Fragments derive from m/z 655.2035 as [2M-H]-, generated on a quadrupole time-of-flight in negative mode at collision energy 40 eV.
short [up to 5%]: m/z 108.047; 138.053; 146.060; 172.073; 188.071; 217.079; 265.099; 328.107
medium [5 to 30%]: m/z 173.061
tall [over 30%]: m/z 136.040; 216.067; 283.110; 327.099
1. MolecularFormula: C17H16N2O5
2. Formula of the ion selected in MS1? C34H31N4O10-
3. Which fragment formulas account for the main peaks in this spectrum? 327.099 C17H15N2O5-, 283.110 C16H15N2O3-, 146.060 C9H8NO-, 136.040 C7H6NO2-, 108.047 C6H6NO-
4. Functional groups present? carboxylic acid; amide; benzene ring
5. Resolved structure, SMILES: O=C(NC(C(=O)O)c1ccc2c(c1)CCO2)c1cc(C2CC2)no1
